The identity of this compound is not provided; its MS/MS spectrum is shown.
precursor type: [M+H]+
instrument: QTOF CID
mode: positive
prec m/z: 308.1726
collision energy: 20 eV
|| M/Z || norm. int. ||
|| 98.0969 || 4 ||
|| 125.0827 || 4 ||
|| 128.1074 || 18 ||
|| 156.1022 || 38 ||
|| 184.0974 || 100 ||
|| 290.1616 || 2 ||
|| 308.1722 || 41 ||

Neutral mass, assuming [M+H]+: 308.1726 - 1.0073 = 307.1653 Da.
We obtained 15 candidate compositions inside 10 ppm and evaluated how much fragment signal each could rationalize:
C11H22FN5O4 -0.8 ppm, 100%
C12H26N3O4P -2.5 ppm, 100%
C14H21N5O3 +2.9 ppm, 100%
C9H22ClN9O +5.7 ppm, 100%
Candidate C14H21N5O3 preferred (+2.9 ppm, RDBE 7); candidates such as C11H22FN5O4 achieve the same coverage only with more heteroatom kinds.
Observed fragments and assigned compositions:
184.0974 C9H14NO3+, loss of C5H8N4
156.1022 C8H14NO2+, loss of C6H8N4O
128.1074 C7H14NO+, loss of C7H8N4O2
125.0827 C5H9N4+, loss of C9H13NO3
98.0969 C6H12N+, loss of C8H10N4O3
Suggested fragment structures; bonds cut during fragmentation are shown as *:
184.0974 *C(=O)CN1CCCCC(OC)C1=O
156.1022 *CN1CCCCC(OC)C1=O
125.0827 *N1CCn2cnnc2C1
It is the C14H21N5O3 compound drawn as COC1CCCCN(CC(=O)N2CCn3cnnc3C2)C1=O.
